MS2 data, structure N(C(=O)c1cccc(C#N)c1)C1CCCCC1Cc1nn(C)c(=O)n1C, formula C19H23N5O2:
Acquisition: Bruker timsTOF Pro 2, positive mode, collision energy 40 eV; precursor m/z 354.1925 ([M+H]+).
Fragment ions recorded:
81.0704:8 [C6H9+] 102.0347:3 [C7H4N+] 126.0669:100 [C5H8N3O+] 128.0824:7 [C5H10N3O+] 130.0297:13 [C8H4NO+] 140.0832:2 [C6H10N3O+] 147.0573:4 208.1452:39 [C11H18N3O+]
Ion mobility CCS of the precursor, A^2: 194.0
